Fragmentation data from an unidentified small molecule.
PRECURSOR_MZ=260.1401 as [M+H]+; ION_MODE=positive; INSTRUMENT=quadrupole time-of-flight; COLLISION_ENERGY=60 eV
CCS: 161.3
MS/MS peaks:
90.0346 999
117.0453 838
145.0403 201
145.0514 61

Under [M+H]+, neutral M equals 260.1401 - 1.0073 = 259.1328 Da.
With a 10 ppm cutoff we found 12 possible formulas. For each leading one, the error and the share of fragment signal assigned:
C14H17N3O2 +2.9 ppm, 100%
C12H22NO3P -3.5 ppm, 49%
C7H14FN9O +8.8 ppm, 57%
Best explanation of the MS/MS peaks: C14H17N3O2 (+2.9 ppm, RDBE 8).
Reading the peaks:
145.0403 C8H5N2O+, loss of C6H13NO
117.0453 C7H5N2+, loss of C7H13NO2
90.0346 C6H4N+, loss of C8H14N2O2
These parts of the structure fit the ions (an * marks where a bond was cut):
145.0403 *C(=O)c1ccc2[nH]ncc2c1
117.0453 *c1ccc2[nH]ncc2c1
These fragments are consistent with 3-ethyl-1-(1H-indazole-5-carbonyl)pyrrolidin-3-ol, C14H17N3O2 (CCC1(O)CCN(C(=O)c2ccc3[nH]ncc3c2)C1).
